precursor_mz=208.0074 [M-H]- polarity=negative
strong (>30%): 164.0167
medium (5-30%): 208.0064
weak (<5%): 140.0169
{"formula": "C9H7NO3S", "smiles": "O=C1CSc2ccc(C(=O)O)cc2N1", "instrument": "Orbitrap ID-X", "collision_energy": "NCE 20%"}
